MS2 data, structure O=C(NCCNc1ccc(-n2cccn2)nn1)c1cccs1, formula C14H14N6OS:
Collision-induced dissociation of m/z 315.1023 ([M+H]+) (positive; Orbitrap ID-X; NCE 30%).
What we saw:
110.990, 0.28 / 154.032, 1.00 / 162.077, 0.15 / 188.093, 0.28 / 231.100, 0.03 / 297.093, 0.37 / 315.103, 0.22
